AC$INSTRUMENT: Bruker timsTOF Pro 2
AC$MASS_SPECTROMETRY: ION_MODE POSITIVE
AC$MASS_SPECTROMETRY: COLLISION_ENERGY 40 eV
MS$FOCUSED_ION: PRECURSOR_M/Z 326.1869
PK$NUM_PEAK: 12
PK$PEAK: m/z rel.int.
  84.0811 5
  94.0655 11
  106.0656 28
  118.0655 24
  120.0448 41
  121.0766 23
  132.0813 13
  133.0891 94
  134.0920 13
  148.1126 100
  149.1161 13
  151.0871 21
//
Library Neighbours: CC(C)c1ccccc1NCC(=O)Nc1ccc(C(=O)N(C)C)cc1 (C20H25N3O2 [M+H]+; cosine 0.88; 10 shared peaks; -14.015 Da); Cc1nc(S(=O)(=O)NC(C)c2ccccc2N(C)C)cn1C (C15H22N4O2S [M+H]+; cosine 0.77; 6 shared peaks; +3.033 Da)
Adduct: [M+H]+
Candidate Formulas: C12H23N9S (-0.3 ppm), C19H23N3O2 (+1.8 ppm), C14H23F4N3O (+5.8 ppm); 26 CHNOPSFCl formulas within 10 ppm
Formula: C19H23N3O2
Rdbe: 10
Smiles: c1cc(NC(=O)CNc2ccccc2C(C)C)ccc1C(=O)NC
